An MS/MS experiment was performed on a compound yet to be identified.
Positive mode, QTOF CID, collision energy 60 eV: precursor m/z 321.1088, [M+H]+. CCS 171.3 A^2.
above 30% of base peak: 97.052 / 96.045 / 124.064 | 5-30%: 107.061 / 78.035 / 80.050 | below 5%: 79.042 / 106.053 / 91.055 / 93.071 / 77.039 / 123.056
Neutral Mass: 320.1006
Precursor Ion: C13H19F2N2O3S+
Fragments: 124.064 C6H8N2O+; 107.061 C6H7N2+; 106.053 C6H6N2+; 96.045 C5H6NO+
Formula: C13H18F2N2O3S
Rdbe: 5
Groups: aniline nitrogen, sulfonamide, pyridine
Smiles: c1(NS(=O)(=O)CC2CCCC(F)(F)C2)c[nH]c(=O)c(C)c1
